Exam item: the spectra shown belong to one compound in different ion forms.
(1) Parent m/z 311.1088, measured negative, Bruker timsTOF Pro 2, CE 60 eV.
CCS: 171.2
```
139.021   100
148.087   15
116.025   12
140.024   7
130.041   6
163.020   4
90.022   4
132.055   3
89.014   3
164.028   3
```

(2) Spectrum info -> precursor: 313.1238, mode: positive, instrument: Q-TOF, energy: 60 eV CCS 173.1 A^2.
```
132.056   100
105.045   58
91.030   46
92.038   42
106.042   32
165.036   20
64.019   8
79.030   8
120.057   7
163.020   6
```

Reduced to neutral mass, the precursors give 312.1161 from 311.1088 as [M-H]-; 312.1165 from 313.1238 as [M+H]+.
Q: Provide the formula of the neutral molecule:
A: C15H16N6S
Q: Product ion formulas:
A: from the [M-H]- precursor, 163.020 C7H5N3S-; 148.087 C8H10N3-; 139.021 C5H5N3S-; 130.041 C7H4N3-; 116.025 C6H2N3-
Q: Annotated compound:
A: 3,4-dicyclopropyl-5-({2-methyl-7H-pyrrolo[2,3-d]pyrimidin-4-yl}sulfanyl)-4H-1,2,4-triazole
Q: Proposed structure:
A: Cc1nc(Sc2nnc(C3CC3)n2C2CC2)c2cc[nH]c2n1
